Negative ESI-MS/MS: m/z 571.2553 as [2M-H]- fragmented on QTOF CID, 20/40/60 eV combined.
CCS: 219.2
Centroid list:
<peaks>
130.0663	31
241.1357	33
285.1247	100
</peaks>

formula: C16H18N2O3
precursor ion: C32H35N4O6-
smiles: Cn1c(C(=O)N2CCCC(C(=O)O)C2)cc2ccccc21
